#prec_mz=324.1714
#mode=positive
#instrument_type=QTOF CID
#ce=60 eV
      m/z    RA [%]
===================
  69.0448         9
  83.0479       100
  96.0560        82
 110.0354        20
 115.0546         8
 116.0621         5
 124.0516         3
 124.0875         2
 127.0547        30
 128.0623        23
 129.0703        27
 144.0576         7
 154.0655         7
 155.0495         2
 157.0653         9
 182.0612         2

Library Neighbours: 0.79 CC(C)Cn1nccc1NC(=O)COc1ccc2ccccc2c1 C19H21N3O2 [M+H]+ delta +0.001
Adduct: [M+H]+
Candidate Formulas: C19H21N3O2 (+2.3 ppm), C11H22F5N3O2 (+2.8 ppm), C15H27ClFNO3 (-6.9 ppm); 28 CHNOPSFCl formulas within 10 ppm
Formula: C19H21N3O2
Groups: amide, benzene ring, pyrazole
Smiles: c12ccccc1cccc2OCC(=O)Nc1ccnn1CC(C)C
Name: N-[1-(2-methylpropyl)-1H-pyrazol-5-yl]-2-(naphthalen-1-yloxy)acetamide
